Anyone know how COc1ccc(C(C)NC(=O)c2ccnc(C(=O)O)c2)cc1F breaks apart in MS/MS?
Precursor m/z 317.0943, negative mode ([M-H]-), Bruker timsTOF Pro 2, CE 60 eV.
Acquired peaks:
* [75.0244, 123] = C6H3-
* [101.0402, 920] = C8H5-
* [105.0362, 35]
* [110.0170, 252] = C6H3FO-
* [111.0252, 177] = C6H4FO-
* [119.0245, 47] = C6H3N2O-
* [121.0446, 133] = C8H6F-
* [125.0403, 68] = C7H6FO-
* [136.0201, 1000]
* [137.0410, 389] = C8H6FO-
* [138.0351, 242]
* [139.0204, 73]
* [152.0520, 426] = C8H7FNO-
* [164.0148, 234]
* [178.0304, 43]
* [243.0574, 167] = C13H8FN2O2-
CCS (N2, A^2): 187.4
